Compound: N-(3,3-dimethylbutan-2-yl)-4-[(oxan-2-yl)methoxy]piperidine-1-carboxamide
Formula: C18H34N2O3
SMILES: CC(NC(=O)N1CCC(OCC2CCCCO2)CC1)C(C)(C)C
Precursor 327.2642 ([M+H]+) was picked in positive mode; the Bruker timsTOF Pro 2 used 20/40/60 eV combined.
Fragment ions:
67.0545:3[C5H7+] 81.0699:7[C6H9+] 84.0808:100[C5H10N+] 99.0809:6[C6H11O+] 110.0605:6[C6H8NO+] 127.0871:3[C6H11N2O+] 128.0706:2[C6H10NO2+] 200.1650:38[C11H22NO2+] 211.1809:18[C12H23N2O+] 226.1442:17[C12H20NO3+] 327.2648:77[C18H35N2O3+]
CCS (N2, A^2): 179.0
